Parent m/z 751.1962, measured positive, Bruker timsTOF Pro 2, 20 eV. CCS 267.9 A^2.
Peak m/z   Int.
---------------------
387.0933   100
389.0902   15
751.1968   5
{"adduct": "[2M+Na]+", "formula": "C16H20N4O2S2"}
